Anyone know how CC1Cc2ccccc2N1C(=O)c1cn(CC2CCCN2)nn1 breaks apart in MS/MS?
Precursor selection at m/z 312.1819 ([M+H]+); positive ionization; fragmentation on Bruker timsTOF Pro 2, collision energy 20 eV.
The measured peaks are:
#1 84.0810(1.000)
#2 151.0870(0.522)
#3 111.0918(0.334)
#4 123.0922(0.124)
#5 312.1814(0.073)
#6 173.1076(0.071)
#7 187.1226(0.038)
#8 134.0968(0.038)
CCS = 180.2
